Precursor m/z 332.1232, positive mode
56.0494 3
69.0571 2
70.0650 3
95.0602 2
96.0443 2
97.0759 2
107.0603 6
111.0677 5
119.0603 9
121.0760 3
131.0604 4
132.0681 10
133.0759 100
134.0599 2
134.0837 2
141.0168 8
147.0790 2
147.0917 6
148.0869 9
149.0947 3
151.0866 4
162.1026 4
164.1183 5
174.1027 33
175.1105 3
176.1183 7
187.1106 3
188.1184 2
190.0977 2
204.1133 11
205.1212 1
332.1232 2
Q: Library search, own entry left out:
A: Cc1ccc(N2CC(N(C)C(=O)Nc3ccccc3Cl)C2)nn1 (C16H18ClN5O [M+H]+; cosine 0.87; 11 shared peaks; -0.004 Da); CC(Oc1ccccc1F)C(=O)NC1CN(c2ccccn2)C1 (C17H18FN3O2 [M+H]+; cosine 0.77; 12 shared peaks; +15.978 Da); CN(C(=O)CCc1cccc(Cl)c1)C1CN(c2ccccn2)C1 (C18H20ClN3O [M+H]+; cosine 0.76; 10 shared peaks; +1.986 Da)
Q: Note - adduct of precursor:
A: [M+H]+
Q: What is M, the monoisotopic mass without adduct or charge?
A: 331.1155
Q: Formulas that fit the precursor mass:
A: C17H18FN3OS (+1.4 ppm), C14H19F2N3O2S (-2.1 ppm), C20H17N3S (+4.8 ppm); 24 CHNOPSFCl formulas within 5 ppm
Q: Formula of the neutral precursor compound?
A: C17H18FN3OS
Q: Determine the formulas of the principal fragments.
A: 204.1133 C11H14N3O+; 176.1183 C10H14N3+; 174.1027 C10H12N3+; 148.0869 C8H10N3+; 141.0168 C7H6FS+; 133.0759 C8H9N2+; 132.0681 C8H8N2+; 119.0603 C7H7N2+
Q: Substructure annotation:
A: amide, thioether, benzene ring, pyridine, aryl fluoride
Q: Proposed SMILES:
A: CN(C(=O)CSc1ccc(F)cc1)C1CN(c2ccccn2)C1
Q: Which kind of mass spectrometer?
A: Orbitrap ID-X
Q: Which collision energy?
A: NCE 45%
